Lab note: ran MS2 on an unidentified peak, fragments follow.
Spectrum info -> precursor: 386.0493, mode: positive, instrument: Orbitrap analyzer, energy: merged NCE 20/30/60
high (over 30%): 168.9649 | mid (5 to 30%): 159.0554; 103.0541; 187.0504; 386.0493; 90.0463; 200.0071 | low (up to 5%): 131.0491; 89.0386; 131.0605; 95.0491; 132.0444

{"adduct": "[M+H]+", "precursor_ion": "C18H17BrN3O2+", "formula": "C18H16BrN3O2", "rdbe": "12", "smiles": "CN(Cc1ccccc1Br)C(=O)Cc1n[nH]c(=O)c2ccccc12"}
